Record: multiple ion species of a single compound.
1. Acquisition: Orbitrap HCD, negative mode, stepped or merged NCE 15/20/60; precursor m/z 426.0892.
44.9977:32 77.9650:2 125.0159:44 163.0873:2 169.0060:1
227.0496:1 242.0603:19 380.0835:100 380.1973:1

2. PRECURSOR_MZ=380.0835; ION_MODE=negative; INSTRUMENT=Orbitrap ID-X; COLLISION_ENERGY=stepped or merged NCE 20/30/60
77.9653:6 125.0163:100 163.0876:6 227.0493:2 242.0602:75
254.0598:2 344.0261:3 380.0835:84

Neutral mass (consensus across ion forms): 381.0910 from 426.0892 as [M+HCOO]-, 381.0908 from 380.0835 as [M-H]-
1. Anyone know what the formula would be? C17H20ClN3O3S
2. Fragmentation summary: from the [M-H]- precursor, 242.0602 C9H12N3O3S-; 163.0876 C9H11N2O-; 125.0163 C7H6Cl-; 77.9653 NO2S-
3. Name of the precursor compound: N-[2-(4-CHLOROPHENYL)ETHYL]-2-METHYL-1-OXO-1H,2H,3H,4H,5H-PYRROLO[1,2-A][1,4]DIAZEPINE-8-SULFONAMIDE
4. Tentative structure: CN1CCCn2cc(S(=O)(=O)NCCc3ccc(Cl)cc3)cc2C1=O
